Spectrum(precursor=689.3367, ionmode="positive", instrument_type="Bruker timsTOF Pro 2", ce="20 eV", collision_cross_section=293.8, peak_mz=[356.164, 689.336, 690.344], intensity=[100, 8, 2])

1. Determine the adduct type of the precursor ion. [2M+Na]+
2. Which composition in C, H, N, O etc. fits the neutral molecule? C19H24FNO3
3. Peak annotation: 356.164 C19H24FNNaO3+
